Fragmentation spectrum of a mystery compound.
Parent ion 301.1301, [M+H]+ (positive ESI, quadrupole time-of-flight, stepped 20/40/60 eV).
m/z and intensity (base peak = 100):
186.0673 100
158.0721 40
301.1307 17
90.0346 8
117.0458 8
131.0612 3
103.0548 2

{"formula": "C15H16N4O3", "smiles": "Cc1nnc(-c2ccc(C(=O)N3CCC(C(=O)O)C3)cc2)[nH]1"}
